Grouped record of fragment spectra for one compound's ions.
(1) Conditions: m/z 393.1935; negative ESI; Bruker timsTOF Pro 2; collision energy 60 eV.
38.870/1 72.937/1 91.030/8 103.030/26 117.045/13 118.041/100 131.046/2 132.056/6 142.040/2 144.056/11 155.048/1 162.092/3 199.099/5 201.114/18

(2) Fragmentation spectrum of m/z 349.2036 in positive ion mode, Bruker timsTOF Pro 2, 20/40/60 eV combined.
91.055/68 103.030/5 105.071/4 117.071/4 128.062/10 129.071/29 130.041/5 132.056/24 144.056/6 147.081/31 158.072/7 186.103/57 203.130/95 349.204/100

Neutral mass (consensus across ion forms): 348.1953 from 393.1935 as [M+HCOO]-; 348.1963 from 349.2036 as [M+H]+
FORMULA	C21H24N4O
FRAGMENTS	from the [M+HCOO]- precursor, 201.114 C11H13N4-, 144.056 C8H6N3-, 118.041 C6H4N3-, 117.045 C7H5N2-, 103.030 C6H3N2-
SMILES	C(#N)c1ccc(NCC2CCCN2C(=O)CCCc2ccccc2)cn1
